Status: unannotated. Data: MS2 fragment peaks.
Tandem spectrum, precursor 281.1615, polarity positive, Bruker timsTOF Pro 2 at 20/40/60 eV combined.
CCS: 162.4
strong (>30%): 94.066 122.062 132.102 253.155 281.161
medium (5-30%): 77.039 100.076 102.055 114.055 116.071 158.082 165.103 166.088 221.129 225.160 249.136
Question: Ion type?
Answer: [M+H]+
Question: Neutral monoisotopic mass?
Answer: 280.1535
Question: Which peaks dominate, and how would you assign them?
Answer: 132.102 C6H14NO2+; 122.062 C7H8NO+; 102.055 C4H8NO2+; 100.076 C5H10NO+; 94.066 C6H8N+
Question: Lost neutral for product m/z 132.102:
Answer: C7H7N3O
Question: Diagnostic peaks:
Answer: 100.076 = methylene-morpholinium
Question: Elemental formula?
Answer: C13H20N4O3
Question: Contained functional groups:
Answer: amide, methoxy, morpholine
Question: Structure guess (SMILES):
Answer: COCC1CN(C(=O)C2CCCc3[nH]nnc32)CCO1
